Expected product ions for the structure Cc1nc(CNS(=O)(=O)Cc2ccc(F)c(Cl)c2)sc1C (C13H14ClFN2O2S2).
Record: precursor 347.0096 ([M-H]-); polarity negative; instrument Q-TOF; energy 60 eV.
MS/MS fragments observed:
```text
63.9624(1000) = O2S-
78.0353(119)
81.9764(256)
112.0213(701)
181.0417(35)
```
